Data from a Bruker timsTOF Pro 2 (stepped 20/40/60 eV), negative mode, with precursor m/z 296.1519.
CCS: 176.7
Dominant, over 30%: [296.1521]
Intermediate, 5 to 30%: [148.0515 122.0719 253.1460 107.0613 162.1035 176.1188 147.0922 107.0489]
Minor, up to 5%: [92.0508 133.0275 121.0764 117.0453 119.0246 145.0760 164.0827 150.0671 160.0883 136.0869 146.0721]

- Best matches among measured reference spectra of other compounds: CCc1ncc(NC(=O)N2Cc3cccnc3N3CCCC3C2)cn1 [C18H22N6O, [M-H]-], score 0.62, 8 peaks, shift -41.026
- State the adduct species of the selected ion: [M-H]-
- Write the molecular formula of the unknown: C16H19N5O
- How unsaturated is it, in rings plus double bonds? 10
- Assigned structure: c1cccnc1CN(C(=O)Nc1cnc(CC)nc1)C1CC1
